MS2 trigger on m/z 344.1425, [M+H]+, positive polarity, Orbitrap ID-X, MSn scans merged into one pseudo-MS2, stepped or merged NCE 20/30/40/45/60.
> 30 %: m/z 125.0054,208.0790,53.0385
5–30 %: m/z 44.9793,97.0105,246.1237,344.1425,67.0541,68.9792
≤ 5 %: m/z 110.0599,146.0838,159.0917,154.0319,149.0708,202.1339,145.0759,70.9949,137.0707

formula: C18H21N3O2S
rdbe: 10
name: 3-cyclopropyl-6-{[1-(4-methylthiophene-2-carbonyl)pyrrolidin-3-yl]methoxy}pyridazine
smiles: Cc1csc(C(=O)N2CCC(COc3ccc(C4CC4)nn3)C2)c1
